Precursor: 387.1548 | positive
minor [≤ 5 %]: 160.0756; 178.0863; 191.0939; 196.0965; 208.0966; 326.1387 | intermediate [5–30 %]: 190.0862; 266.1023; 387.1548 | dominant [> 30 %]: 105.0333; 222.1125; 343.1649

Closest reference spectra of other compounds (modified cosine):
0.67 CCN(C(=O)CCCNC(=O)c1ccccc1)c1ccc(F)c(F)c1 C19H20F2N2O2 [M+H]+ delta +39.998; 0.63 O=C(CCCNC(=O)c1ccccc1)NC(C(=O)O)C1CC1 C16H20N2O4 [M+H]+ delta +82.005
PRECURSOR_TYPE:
[M+H]+
Possible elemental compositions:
C20H22N2O6 (-0.7 ppm), C26H20F2O (-1.8 ppm), C15H22F4N2O5 (+2.7 ppm); 57 CHNOPSFCl formulas within 5 ppm
Neutral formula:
C20H22N2O6
Annotate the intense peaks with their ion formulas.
343.1649 C19H23N2O4+; 222.1125 C12H16NO3+; 105.0333 C7H5O+
So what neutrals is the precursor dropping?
CO2 (carbon dioxide) to 343.1649
What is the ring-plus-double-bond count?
11
Inferred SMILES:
COc1cc(N2CC(CNC(=O)c3ccccc3)OC2=O)cc(OC)c1OC
Instrument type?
Orbitrap ID-X
Energy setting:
20% (normalized)
